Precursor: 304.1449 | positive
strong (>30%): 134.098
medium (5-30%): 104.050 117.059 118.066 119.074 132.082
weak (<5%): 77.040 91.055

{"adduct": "[M+H]+", "formula": "C19H17N3O", "precursor_ion": "C19H18N3O+", "smiles": "CN(CCn1cc(C#N)c(=O)c2ccccc21)c1ccccc1", "instrument": "Bruker timsTOF Pro 2", "collision_energy": "stepped 20/40/60 eV", "ccs": "165.0"}
